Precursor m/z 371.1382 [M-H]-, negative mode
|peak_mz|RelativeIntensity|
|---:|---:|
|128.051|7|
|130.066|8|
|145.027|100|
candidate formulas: C21H19F3N2O (+1.4 ppm), C12H26Cl2N6O3 (+3.0 ppm), C18H23F3N2OS (-7.6 ppm); 96 CHNOPSFCl formulas within 10 ppm
formula: C21H19F3N2O
fragments: 145.027 C7H4F3-, 130.066 C9H8N-, 128.051 C9H6N-
name: 2-(1H-indol-3-yl)-N-{1-[3-(trifluoromethyl)phenyl]cyclobutyl}acetamide
smiles: O=C(Cc1c[nH]c2ccccc12)NC1(c2cccc(C(F)(F)F)c2)CCC1
instrument: Bruker timsTOF Pro 2
collision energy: 60 eV
ccs: 185.6
